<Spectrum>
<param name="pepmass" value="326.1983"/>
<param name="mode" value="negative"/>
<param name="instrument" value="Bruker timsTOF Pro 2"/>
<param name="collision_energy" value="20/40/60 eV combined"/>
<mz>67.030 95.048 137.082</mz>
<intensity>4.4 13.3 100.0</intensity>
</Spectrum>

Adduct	[M-H]-
Neutral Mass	327.2059
Formula	C18H25N5O
Fragments	137.082 C6H9N4-; 67.030 C3H3N2-
Smiles	Cc1cc(C)cc(CC(C)NC(=O)N2CCn3nc(C)nc3C2)c1
